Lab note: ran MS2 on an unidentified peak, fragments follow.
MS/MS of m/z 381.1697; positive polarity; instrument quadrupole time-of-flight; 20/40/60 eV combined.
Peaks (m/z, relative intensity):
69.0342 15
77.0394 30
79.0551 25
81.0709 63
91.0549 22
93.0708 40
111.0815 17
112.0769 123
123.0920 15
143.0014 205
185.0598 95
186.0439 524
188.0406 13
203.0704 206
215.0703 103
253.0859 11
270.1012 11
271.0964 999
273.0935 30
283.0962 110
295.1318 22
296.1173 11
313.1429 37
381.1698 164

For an [M+H]+ ion, the uncharged species has mass 381.1697 - 1.0073 = 380.1624 Da.
Mass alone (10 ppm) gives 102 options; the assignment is C18H25ClN4O3, error +2.4 ppm, RDBE 8.
Explained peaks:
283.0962 C12H16ClN4O2+, loss of C6H10O
271.0964 C11H16ClN4O2+, loss of C7H10O
186.0439 C7H9ClN3O+, loss of C11H17NO2
143.0014 C5H4ClN2O+, loss of C13H22N2O2
112.0769 C6H10NO+, loss of C12H16ClN3O2
93.0708 C7H9+, loss of C11H17ClN4O3
81.0709 C6H9+, loss of C12H17ClN4O3
Bond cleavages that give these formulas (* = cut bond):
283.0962 *CN(CCN(*)C(=O)C1CC1)C(=O)c1c(Cl)cnn1C
271.0964 *N(CCN(*)C(=O)C1CC1)C(=O)c1c(Cl)cnn1C
143.0014 *C(=O)c1c(Cl)cnn1C
112.0769 *CCN(*)C(=O)C1CC1
Assigned: 10-(4-chloro-1-methyl-1H-pyrazole-5-carbonyl)-7-cyclopropanecarbonyl-3-oxa-7,10-diazaspiro[5.6]dodecane / C18H25ClN4O3 / Cn1ncc(Cl)c1C(=O)N1CCN(C(=O)C2CC2)C2(CCOCC2)CC1
